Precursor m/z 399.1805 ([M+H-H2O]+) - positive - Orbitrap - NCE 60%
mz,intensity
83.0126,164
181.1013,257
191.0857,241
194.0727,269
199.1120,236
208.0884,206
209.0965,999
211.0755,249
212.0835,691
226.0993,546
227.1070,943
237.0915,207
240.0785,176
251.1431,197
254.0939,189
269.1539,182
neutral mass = 416.1835
precursor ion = C23H27O6+
formula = C23H28O7
class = Lipids and lipid-like molecules > Steroids and steroid derivatives
np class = Terpenoids > Diterpenoids > Abeoabietane diterpenoids
smiles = COC(=O)C1(C)C(=O)C=CC2(C)c3c(O)cc(C(C)C)cc3C(O)C(OC(C)=O)C12
